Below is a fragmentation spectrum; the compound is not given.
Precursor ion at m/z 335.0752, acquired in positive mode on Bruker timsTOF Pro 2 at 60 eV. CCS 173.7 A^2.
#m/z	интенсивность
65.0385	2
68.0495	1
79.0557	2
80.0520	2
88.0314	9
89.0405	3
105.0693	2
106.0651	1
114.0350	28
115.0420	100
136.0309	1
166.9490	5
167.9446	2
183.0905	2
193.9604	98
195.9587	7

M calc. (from [M+H]+): 335.0752 - 1.0073 = 334.0679 Da
The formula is C16H19BrN2O (-0.5 ppm, RDBE 8).
Top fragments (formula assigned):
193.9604 C8H5BrN+, loss of C8H15NO
166.9490 C7H4Br+, loss of C9H16N2O
115.0420 C8H5N+, loss of C8H15BrNO
114.0350 C8H4N+, loss of C8H16BrNO
Substructures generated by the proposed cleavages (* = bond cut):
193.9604 *Cc1ccc(C#N)cc1Br
166.9490 *Cc1ccc(*)cc1Br
115.0420 *Cc1ccc(C#N)cc1*
114.0350 *Cc1ccc(C#N)cc1*
Verdict: N#Cc1ccc(CN2CCC(C3CCOC3)C2)c(Br)c1 (formula C16H19BrN2O).
